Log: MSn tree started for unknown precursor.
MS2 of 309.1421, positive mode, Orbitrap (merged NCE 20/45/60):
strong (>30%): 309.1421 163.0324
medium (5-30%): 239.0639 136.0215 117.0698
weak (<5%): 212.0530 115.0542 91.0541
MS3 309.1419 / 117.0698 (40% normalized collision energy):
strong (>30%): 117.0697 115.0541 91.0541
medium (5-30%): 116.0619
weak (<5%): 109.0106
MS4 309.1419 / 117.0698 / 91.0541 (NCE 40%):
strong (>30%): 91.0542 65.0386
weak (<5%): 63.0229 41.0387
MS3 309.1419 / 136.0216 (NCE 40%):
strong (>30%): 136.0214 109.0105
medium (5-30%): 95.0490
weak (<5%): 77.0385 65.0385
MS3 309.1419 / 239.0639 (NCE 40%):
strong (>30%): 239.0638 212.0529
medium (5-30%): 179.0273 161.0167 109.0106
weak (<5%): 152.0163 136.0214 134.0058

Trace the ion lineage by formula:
C19H21N2S+, minus C10H12N2S gives C9H9+, minus C2H2 gives C7H7+
C19H21N2S+, minus C12H15N gives C7H6NS+
C19H21N2S+, minus C5H10 gives C14H11N2S+
1. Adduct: [M+H]+
2. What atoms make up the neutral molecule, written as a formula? C19H20N2S
3. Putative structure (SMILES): c1ccc2c(c1)N1CC(C(C)C)C(c3ccccc3)N=C1S2
